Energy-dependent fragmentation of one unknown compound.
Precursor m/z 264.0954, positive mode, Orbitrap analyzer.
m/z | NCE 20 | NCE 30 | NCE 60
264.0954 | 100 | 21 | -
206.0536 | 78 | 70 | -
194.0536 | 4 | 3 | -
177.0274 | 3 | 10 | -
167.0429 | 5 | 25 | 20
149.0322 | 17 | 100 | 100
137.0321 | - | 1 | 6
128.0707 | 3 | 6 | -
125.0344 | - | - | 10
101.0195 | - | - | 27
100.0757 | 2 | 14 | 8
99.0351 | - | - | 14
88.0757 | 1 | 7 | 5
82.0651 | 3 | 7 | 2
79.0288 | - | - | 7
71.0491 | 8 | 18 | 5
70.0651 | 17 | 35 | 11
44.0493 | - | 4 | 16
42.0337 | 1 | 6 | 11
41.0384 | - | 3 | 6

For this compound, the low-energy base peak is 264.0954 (C10H13F3N3O2+) and the high-energy base peak is 149.0322 (C5H4F3N2+).
Adduct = [M+H]+
Fragments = 206.0536 C7H7F3N3O+, 149.0322 C5H4F3N2+, 100.0757 C5H10NO+, 99.0351 C4H4FN2+, 71.0491 C4H7O+, 70.0651 C4H8N+, 44.0493 C2H6N+, 42.0337 C2H4N+
Formula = C10H12F3N3O2
Smiles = O=C(Cn1ccc(C(F)(F)F)n1)N1CC(CO)C1
